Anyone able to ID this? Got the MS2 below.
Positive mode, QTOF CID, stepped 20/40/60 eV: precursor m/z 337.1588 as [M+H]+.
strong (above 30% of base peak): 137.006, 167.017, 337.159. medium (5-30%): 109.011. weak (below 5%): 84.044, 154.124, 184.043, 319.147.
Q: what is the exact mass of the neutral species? 336.1508
Which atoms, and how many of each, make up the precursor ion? C17H25N2O3S+
From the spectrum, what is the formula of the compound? C17H24N2O3S
Identified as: N-[(2S,3R)-2-tert-butyl-6-oxopiperidin-3-yl]-4H,6H,7H-thieno[3,2-c]pyran-2-carboxamide
Q: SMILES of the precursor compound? CC(C)(C)C1NC(=O)CCC1NC(=O)c1cc2c(s1)CCOC2
